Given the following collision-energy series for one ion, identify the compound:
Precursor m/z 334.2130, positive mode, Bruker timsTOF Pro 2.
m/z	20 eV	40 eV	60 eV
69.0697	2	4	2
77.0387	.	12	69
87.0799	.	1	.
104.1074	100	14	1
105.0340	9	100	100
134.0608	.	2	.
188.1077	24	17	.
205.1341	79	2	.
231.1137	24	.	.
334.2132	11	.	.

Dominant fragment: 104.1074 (C5H14NO+) at low energy, 105.0340 (C7H5O+) at high energy.
Adduct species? [M+H]+
Empirical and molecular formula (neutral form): C18H27N3O3
Which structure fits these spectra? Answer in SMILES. C(C)(C)C(CO)NC(=O)NC1CCN(C(=O)c2ccccc2)CC1
Name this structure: 1-(1-benzoylpiperidin-4-yl)-3-[(2S)-1-hydroxy-3-methylbutan-2-yl]urea
